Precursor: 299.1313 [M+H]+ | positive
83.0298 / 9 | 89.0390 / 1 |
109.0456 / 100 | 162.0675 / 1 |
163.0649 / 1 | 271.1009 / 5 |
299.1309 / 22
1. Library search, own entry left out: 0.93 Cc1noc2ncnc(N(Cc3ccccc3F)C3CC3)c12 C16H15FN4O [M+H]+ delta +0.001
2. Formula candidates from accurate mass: C12H23FO5S (-3.4 ppm), C16H15FN4O (+3.5 ppm), C14H25Cl2FO (-8.8 ppm); 32 CHNOPSFCl formulas within 10 ppm
3. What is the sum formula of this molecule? C16H15FN4O
4. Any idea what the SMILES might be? Cc1noc2ncnc(N(Cc3ccc(F)cc3)C3CC3)c12
5. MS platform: Bruker timsTOF Pro 2
6. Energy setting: 20/40/60 eV combined
7. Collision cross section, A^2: 167.0
